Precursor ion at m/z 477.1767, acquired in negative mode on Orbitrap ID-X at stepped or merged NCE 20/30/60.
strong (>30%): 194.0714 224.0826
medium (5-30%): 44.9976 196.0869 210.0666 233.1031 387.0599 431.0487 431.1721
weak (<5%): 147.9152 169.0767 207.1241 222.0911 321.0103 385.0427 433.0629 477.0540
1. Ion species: [M+HCOO]-
2. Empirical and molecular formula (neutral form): C24H24N4O4
3. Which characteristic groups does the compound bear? amide; methoxy; benzene ring; pyridine; imidazole
4. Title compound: N-[1-(3,4-DIMETHOXYPHENYL)ETHYL]-2-{2-OXO-3-PHENYL-1H,2H,3H-IMIDAZO[4,5-B]PYRIDIN-1-YL}ACETAMIDE
5. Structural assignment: n1(-c2ccccc2)c(=O)n(CC(=O)NC(C)c2ccc(OC)c(OC)c2)c2cccnc21
